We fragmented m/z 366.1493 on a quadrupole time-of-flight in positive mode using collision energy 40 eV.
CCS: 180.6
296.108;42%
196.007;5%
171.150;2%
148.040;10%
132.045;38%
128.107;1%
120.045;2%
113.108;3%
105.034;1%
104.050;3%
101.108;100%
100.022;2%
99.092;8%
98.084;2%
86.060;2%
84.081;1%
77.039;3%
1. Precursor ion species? [M+H]+
2. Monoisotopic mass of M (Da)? 365.1409
3. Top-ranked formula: C17H23N3O4S
4. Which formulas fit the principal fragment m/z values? 296.108 C13H18N3O3S+; 132.045 C8H6NO+; 101.108 C5H13N2+
5. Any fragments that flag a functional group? 77.039 = phenyl
6. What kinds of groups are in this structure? amide; sulfonamide; benzene ring
7. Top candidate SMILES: CC(C)C(=O)N1CCCN(S(=O)(=O)Cc2noc3ccccc23)CC1
8. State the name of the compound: 1-{4-[(1,2-benzoxazol-3-yl)methanesulfonyl]-1,4-diazepan-1-yl}-2-methylpropan-1-one
